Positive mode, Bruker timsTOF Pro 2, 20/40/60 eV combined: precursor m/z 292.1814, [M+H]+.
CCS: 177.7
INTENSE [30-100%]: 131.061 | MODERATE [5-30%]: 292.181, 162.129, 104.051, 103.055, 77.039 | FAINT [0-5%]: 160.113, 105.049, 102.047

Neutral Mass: 291.1735
Formula: C19H21N3
Rdbe: 11
Groups: tertiary amine, benzene ring, pyrrolidine, pyrazole
Smiles: Cc1ccccc1C1CCN(Cc2ccc3cn[nH]c3c2)C1
Name: 6-{[3-(2-methylphenyl)pyrrolidin-1-yl]methyl}-1H-indazole
